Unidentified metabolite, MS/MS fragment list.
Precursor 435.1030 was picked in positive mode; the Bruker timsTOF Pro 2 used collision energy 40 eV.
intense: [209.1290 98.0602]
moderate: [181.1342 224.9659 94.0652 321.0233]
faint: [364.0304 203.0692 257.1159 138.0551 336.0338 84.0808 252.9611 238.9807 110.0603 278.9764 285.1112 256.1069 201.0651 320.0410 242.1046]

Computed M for [M+H]+: 435.1030 - 1.0073 = 434.0957
The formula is C19H23BrN4O3 (+0.9 ppm, RDBE 10).
My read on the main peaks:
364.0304 C15H15BrN3O3+, loss of pyrrolidine (C4H9N)
321.0233 C14H14BrN2O2+, loss of C5H10N2O
224.9659 C8H6BrN2O+, loss of C11H18N2O2
209.1290 C11H17N2O2+, loss of C8H7BrN2O
181.1342 C10H17N2O+, loss of C9H7BrN2O2
98.0602 C5H8NO+, loss of C14H16BrN3O2
94.0652 C6H8N+, loss of C13H16BrN3O3
Substructures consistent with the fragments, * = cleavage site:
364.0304 *C(=O)N1CCCC(C(=O)N2CC(=O)Nc3cc(Br)ccc32)C1
321.0233 *CCCC(C*)C(=O)N1CC(=O)Nc2cc(Br)ccc21
224.9659 *N1CC(=O)Nc2cc(Br)ccc21
209.1290 *C(=O)C1CCCN(C(=O)N2CCCC2)C1
Identification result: 7-bromo-4-[1-(pyrrolidine-1-carbonyl)piperidine-3-carbonyl]-1,2,3,4-tetrahydroquinoxalin-2-one (C19H23BrN4O3) with SMILES C1(=O)CN(C(=O)C2CCCN(C(=O)N3CCCC3)C2)c2ccc(Br)cc2N1.
